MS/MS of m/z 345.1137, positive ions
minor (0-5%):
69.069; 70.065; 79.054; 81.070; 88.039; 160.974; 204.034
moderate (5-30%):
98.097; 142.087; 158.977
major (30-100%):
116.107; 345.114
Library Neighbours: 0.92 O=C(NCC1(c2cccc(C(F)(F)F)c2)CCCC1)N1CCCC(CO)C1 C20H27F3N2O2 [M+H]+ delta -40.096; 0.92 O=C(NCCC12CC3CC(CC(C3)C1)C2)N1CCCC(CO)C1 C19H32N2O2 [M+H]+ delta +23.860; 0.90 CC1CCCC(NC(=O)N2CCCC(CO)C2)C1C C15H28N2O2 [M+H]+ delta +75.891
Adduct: [M+H]+
Neutral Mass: 344.1058
Formula: C16H22Cl2N2O2
Precursor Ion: C16H23Cl2N2O2+
Fragments: 158.977 C7H5Cl2+, 142.087 C7H12NO2+, 116.107 C6H14NO+, 98.097 C6H12N+, 81.070 C6H9+, 70.065 C4H8N+
Name: N-[3-(2,4-dichlorophenyl)propyl]-3-(hydroxymethyl)piperidine-1-carboxamide
Smiles: O=C(NCCCc1ccc(Cl)cc1Cl)N1CCCC(CO)C1
Instrument: Bruker timsTOF Pro 2
Collision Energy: 20/40/60 eV combined
Ccs: 173.3
